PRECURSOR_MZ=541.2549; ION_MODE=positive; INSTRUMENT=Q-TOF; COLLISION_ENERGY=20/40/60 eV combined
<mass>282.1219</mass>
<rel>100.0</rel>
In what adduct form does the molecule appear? [2M+Na]+
Write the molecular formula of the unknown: C14H17N3O2
Main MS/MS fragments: 282.1219 C14H17N3NaO2+
